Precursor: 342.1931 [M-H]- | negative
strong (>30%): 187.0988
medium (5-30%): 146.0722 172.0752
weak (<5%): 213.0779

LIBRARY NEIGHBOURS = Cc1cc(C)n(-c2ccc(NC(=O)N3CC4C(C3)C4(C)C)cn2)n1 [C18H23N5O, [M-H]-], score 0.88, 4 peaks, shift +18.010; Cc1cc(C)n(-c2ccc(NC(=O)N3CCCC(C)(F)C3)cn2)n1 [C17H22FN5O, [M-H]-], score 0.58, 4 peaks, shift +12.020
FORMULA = C18H25N5O2
SMILES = CCC1(CO)CCCN1C(=O)Nc1ccc(-n2nc(C)cc2C)nc1
NAME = N-[6-(3,5-dimethyl-1H-pyrazol-1-yl)pyridin-3-yl]-2-ethyl-2-(hydroxymethyl)pyrrolidine-1-carboxamide
INSTRUMENT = Bruker timsTOF Pro 2
COLLISION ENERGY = 40 eV
CCS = 192.9
